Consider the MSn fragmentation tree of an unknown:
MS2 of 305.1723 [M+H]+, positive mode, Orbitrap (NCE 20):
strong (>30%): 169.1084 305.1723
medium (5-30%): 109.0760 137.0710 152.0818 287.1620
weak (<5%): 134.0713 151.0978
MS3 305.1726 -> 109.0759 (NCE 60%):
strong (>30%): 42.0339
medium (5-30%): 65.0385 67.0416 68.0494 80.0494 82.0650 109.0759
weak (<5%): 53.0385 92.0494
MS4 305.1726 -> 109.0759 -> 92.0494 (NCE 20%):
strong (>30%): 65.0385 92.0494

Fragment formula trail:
C14H21N6O2+ -(C8H12N4O2)-> C6H9N2+ -(H3N)-> C6H6N+
{"formula": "C14H20N6O2", "smiles": "Cc1cc(C)n(CC(=O)NCC2CCC(c3ncn[nH]3)O2)n1"}
